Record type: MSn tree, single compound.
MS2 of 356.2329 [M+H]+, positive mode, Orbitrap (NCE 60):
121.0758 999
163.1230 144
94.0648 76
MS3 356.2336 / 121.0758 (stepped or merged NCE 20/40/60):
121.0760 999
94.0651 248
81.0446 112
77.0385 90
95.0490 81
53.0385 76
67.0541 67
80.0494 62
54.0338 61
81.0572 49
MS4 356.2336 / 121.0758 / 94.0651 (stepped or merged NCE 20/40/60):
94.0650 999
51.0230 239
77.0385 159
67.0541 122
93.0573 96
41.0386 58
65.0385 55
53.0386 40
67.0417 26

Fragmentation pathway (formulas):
C21H30N3O2+, minus C14H21NO2 gives C7H9N2+, minus CHN gives C6H8N+
{"formula": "C21H29N3O2", "smiles": "CC(C)Oc1cccc(CC(=O)NC2CCCc3cn(C(C)C)nc32)c1", "name": "N-[2-(propan-2-yl)-4,5,6,7-tetrahydro-2H-indazol-7-yl]-2-[3-(propan-2-yloxy)phenyl]acetamide"}
